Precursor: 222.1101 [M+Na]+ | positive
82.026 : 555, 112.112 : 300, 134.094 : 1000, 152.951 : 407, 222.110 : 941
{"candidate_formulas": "C10H17NO3 (+0.2 ppm)", "formula": "C10H17NO3", "class": "Organic acids and derivatives > Carboxylic acids and derivatives", "groups": "carboxylic acid; amide", "smiles": "CC(=O)NC1(C(=O)O)CCC(C)CC1", "name": "1-acetamido-4-methylcyclohexane-1-carboxylic acid", "instrument": "Orbitrap ID-X", "collision_energy": "30% (normalized)"}
